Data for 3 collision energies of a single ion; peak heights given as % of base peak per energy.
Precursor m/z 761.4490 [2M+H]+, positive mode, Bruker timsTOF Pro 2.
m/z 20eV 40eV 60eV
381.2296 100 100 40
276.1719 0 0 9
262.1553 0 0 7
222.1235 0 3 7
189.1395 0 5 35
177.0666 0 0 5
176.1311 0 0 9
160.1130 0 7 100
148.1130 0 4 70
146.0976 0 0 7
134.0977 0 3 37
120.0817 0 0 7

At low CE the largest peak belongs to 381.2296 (C22H29N4O2+); by high CE, 160.1130 (C11H14N+) is largest.
Determine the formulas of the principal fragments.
381.2296 C22H29N4O2+; 189.1395 C12H17N2+; 160.1130 C11H14N+; 148.1130 C10H14N+; 134.0977 C9H12N+
Molecular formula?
C22H28N4O2
Annotated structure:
CC1CN(C)c2ccccc2CN1CC(=O)Nc1cccc(C(=O)N(C)C)c1
